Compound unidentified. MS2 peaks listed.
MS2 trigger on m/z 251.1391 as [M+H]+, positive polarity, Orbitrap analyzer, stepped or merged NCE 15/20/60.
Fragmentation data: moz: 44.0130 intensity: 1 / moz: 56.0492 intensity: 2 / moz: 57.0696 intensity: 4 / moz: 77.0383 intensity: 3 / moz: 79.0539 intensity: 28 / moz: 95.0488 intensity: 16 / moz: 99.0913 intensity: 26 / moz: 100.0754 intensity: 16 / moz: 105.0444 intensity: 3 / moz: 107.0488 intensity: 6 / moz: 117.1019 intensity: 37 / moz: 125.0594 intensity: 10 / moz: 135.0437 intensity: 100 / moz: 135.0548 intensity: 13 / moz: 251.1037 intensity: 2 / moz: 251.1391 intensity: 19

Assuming [M+H]+, subtracting the adduct gives 251.1391 - 1.0073 = 250.1318 Da for the neutral.
My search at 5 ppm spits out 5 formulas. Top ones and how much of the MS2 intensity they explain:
C13H18N2O3 +0.3 ppm, 100%
C8H19ClN6O +3.7 ppm, 32%
C10H19FN2O4 -4.2 ppm, 32%
C7H19N6O2P +4.4 ppm, 91%
Preferred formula C13H18N2O3 -- +0.3 ppm, RDBE 6, strongest fragment support.
Product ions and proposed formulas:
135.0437 C8H7O2+, loss of C5H12N2O
117.1019 C5H13N2O+, loss of C8H6O2
99.0913 C5H11N2+, loss of C8H8O3
95.0488 C6H7O+, loss of C7H12N2O2
79.0539 C6H7+, loss of C7H12N2O3
What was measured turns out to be Cc1cc(C(=O)NCCCCC(N)=O)ccc1O, i.e. C13H18N2O3.
